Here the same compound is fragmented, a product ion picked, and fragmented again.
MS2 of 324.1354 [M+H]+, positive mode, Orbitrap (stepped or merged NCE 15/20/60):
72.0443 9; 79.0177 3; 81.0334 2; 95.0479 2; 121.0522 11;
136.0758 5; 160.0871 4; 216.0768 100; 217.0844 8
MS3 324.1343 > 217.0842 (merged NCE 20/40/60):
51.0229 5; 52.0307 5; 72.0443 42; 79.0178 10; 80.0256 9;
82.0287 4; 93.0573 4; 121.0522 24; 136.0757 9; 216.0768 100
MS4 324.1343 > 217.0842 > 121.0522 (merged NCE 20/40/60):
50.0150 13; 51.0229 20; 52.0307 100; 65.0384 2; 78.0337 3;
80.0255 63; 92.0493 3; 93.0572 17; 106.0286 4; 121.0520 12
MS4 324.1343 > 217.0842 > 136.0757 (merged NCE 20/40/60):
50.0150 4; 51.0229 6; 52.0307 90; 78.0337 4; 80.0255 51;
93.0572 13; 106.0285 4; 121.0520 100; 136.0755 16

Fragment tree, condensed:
C18H18N3O3+ -(C7H7O)-> C11H11N3O2+
1. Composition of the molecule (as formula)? C18H17N3O3
2. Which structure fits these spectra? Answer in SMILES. Cc1ccccc1OCc1ccc(-c2nc(C#N)c(N(C)C)o2)o1
